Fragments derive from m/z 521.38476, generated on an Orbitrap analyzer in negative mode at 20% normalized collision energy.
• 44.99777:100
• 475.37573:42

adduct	[M+HCOO]-
neutral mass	476.3866
candidate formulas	C30H52O4 (0.0 ppm), C24H53N4O3P (+2.2 ppm), C28H57FS2 (-4.2 ppm); 11 CHNOPSFCl formulas within 5 ppm
formula	C30H52O4
class	Lipids and lipid-like molecules > Prenol lipids > Triterpenoids
np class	Terpenoids; Triterpenoids
smiles	C(CCC(C)(O)C1CCC2(C)C1C(O)CC1C3(C)CCC(O)C(C)(C)C3C(O)CC12C)=C(C)C
name	Protopanaxatriol
main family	Araliaceae
